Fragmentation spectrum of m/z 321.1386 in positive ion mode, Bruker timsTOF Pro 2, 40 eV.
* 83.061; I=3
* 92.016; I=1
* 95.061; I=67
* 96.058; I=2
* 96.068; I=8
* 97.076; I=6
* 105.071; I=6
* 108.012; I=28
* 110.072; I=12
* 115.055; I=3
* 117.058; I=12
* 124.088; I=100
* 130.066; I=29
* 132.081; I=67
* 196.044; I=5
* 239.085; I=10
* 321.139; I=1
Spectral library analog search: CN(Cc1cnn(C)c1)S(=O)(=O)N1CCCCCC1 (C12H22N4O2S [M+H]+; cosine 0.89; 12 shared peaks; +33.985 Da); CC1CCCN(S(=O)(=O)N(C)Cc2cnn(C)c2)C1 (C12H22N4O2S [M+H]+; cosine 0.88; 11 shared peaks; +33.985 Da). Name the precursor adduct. [M+H]+. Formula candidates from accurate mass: C10H23F3N4S2 (-0.9 ppm), C15H20N4O2S (+2.0 ppm), C8H23ClFN6O2P (+6.4 ppm); 47 CHNOPSFCl formulas within 10 ppm. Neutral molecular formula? C15H20N4O2S. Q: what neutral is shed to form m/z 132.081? C6H11N3O2S. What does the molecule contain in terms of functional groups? sulfonamide, benzene ring, pyrazole. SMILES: N1(S(=O)(=O)N(C)Cc2cnn(C)c2)CCc2ccccc2C1.
